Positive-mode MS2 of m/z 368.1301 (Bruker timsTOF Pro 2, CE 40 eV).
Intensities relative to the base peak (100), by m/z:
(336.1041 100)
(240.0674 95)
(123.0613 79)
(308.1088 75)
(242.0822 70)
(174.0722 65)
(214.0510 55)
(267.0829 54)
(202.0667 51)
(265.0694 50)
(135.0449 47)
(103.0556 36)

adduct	[M+H]+
neutral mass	367.1220
candidate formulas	C15H26ClNO5S (+2.2 ppm), C21H18FNO4 (+2.3 ppm), C18H20ClF2N3O (-9.5 ppm); 93 CHNOPSFCl formulas within 10 ppm
formula	C21H18FNO4
fragments	336.1041 C20H15FNO3+, 308.1088 C19H15FNO2+, 267.0829 C17H12FO2+, 265.0694 C17H10FO2+
neutral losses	CH4O (methanol) to 336.1041
rdbe	13
groups	lactam, methoxy, benzene ring, aryl fluoride
smiles	COCCN1C(=O)c2oc3ccc(C)cc3c(=O)c2C1c1ccc(F)cc1
name	1-(4-fluorophenyl)-2-(2-methoxyethyl)-7-methyl-1H,2H,3H,9H-chromeno[2,3-c]pyrrole-3,9-dione
